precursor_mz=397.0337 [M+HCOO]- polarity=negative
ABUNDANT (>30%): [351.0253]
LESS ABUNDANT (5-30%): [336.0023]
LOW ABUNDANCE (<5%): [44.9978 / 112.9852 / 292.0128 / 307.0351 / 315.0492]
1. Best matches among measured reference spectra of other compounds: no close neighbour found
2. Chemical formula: C16H13ClO7
3. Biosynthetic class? Shikimates and Phenylpropanoids; Coumarins
4. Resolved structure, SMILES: COC1=C(Cl)C(C)(O)c2c(oc(=O)c3c(O)cc(OC)cc23)C1=O
5. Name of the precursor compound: (1R)-2-chloro-1,7-dihydroxy-3,9-dimethoxy-1-methylbenzo[c]chromene-4,6-dione
6. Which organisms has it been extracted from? Rhizopycnis vagum
7. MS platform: Orbitrap ID-X
8. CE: NCE 20%
